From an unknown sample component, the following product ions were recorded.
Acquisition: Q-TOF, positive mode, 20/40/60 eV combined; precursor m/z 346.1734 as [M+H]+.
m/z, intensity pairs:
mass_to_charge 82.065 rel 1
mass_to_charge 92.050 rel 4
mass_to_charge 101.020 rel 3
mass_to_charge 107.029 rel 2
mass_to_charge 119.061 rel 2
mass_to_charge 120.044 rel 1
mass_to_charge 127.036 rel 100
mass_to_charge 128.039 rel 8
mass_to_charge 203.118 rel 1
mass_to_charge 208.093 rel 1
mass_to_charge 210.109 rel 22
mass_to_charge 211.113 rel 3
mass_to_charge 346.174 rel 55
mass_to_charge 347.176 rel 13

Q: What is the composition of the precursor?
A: C19H22F2N3O+
Q: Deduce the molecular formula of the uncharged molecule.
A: C19H21F2N3O
Q: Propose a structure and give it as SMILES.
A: Cc1cccc(C(=O)NC2CCN(Cc3ccc(F)c(F)c3)CC2)n1
